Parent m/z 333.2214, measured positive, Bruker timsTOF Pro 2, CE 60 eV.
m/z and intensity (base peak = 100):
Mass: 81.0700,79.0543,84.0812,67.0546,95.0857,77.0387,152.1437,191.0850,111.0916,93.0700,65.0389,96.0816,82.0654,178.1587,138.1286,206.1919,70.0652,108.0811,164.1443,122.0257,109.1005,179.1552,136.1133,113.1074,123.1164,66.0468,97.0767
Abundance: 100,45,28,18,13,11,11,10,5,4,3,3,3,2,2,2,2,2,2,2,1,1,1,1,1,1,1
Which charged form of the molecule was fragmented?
[M+H]+
Chemical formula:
C16H32N2O3S
Known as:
N-(1-{[1-(2-methoxyethyl)cyclohexyl]methyl}piperidin-3-yl)methanesulfonamide
Suggested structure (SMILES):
COCCC1(CN2CCCC(NS(C)(=O)=O)C2)CCCCC1
